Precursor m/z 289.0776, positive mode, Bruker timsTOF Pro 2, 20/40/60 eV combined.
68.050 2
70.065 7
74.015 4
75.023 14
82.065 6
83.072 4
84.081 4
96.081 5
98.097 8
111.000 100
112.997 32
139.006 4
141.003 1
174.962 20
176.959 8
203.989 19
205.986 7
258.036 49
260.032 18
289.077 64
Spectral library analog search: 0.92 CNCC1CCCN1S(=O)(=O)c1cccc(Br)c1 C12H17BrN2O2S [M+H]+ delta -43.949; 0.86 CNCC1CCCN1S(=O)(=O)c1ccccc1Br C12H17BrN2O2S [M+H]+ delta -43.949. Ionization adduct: [M+H]+. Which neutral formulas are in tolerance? C12H17ClN2O2S (+1.4 ppm), C10H10F6N2O (+2.1 ppm), C7H18Cl2N6S (+4.3 ppm), C11H6F2N8 (+6.9 ppm), C9H17FO7S (+8.4 ppm); 51 CHNOPSFCl formulas within 10 ppm. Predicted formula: C12H17ClN2O2S. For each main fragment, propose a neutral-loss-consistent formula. 258.036 C11H13ClNO2S+, 203.989 C7H7ClNO2S+, 174.962 C6H4ClO2S+, 111.000 C6H4Cl+, 98.097 C6H12N+, 82.065 C5H8N+, 75.023 C6H3+, 70.065 C4H8N+. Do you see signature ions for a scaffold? 70.065 = pyrrolinium (proline/pyrrolidine immonium). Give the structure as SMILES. CNCC1CCCN1S(=O)(=O)c1cccc(Cl)c1. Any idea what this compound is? {[1-(3-chlorobenzenesulfonyl)pyrrolidin-2-yl]methyl}(methyl)amine.
